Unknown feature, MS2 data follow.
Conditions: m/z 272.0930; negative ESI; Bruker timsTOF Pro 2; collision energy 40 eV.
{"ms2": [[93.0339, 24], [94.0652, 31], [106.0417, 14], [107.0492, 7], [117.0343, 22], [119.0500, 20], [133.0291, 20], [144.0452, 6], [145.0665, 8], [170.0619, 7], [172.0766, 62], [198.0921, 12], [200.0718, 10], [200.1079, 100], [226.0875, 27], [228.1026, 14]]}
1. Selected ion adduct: [M-H]-
2. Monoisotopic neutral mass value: 273.1001
3. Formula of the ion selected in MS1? C15H14NO4-
4. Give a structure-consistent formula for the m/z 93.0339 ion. C6H5O-
5. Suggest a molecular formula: C15H15NO4
6. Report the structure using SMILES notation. O=C(O)C1CCCCN1C(=O)c1coc2ccccc12
7. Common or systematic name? 1-(1-benzofuran-3-carbonyl)piperidine-2-carboxylic acid
